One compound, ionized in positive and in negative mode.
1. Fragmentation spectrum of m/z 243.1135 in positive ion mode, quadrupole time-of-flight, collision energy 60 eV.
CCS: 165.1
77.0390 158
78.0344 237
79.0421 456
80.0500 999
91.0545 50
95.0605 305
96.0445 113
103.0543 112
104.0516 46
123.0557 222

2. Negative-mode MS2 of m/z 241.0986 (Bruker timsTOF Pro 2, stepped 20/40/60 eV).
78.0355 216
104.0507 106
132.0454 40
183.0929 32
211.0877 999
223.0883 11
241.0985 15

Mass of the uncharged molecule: 242.1062 from 243.1135 as [M+H]+, 242.1059 from 241.0986 as [M-H]-.
Formula	C14H14N2O2
Fragments	from the [M-H]- precursor, 211.0877 C13H11N2O-, 183.0929 C12H11N2-, 132.0454 C8H6NO-, 104.0507 C7H6N-, 78.0355 C5H4N-
Smiles	O=C(NC(CO)c1ccccc1)c1ccncc1
